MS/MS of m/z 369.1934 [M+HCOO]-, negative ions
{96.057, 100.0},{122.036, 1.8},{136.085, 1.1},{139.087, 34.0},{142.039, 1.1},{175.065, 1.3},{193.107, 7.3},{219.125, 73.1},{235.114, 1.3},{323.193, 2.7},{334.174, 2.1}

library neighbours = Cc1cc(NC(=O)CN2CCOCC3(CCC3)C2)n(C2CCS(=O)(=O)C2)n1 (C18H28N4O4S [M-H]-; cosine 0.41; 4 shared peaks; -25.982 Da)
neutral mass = 324.1950
candidate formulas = C19H24N4O (+0.6 ppm), C15H29FO6 (+1.2 ppm), C19H32S2 (+2.0 ppm), C16H25FN4O2 (-3.0 ppm); 24 CHNOPSFCl formulas within 10 ppm
formula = C19H24N4O
groups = urea, benzene ring, imidazole, alkyne
name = 3-(4-methylpent-1-yn-3-yl)-1-{[1-(2-phenylethyl)-1H-imidazol-2-yl]methyl}urea
smiles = C#CC(NC(=O)NCc1nccn1CCc1ccccc1)C(C)C
instrument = Bruker timsTOF Pro 2
collision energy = stepped 20/40/60 eV
ccs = 190.9
